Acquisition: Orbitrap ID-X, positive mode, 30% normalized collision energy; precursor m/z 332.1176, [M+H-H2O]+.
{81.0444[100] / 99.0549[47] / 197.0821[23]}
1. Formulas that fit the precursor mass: C15H19N5O3S (+0.1 ppm), C10H26Cl2N5O2P (+2.2 ppm), C12H26ClFNO5P (-3.5 ppm); 41 CHNOPSFCl formulas within 5 ppm
2. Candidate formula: C15H19N5O3S
3. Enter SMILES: CC(C)(O)CNS(=O)(=O)c1ccc(C#N)cc1NCc1ccn[nH]1
